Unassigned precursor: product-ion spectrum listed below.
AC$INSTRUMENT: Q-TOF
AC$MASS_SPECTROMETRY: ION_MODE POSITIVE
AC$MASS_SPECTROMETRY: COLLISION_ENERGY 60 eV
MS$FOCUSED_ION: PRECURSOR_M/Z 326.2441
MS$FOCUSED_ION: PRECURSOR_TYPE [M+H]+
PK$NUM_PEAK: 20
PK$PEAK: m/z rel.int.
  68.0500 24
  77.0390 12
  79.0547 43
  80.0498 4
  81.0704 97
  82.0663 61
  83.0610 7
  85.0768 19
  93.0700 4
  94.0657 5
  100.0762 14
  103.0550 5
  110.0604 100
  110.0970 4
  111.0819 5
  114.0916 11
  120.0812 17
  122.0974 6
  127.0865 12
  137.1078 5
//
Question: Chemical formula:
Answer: C17H31N3O3
Question: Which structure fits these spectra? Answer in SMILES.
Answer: N1(CCN2CCOCC2)CC(NC2CCC(OC)CC2)CC1=O
